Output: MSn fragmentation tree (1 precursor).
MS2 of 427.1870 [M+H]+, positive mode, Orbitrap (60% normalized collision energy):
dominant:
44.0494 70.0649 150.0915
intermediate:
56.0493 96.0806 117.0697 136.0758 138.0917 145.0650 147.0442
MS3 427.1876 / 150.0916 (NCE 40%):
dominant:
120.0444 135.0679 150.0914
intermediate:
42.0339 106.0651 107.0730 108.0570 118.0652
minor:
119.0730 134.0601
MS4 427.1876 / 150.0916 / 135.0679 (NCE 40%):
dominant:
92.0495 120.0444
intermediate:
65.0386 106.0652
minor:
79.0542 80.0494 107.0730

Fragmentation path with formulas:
C23H27N2O6+, minus C14H15NO5 gives C9H12NO+, minus CH3 gives C8H9NO+
Q: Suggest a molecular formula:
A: C23H26N2O6
Q: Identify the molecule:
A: Panamesine
Q: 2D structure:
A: c1cc(OC)ccc1N1CC(CN2CCC(O)(c3ccc4c(c3)OCO4)CC2)OC1=O
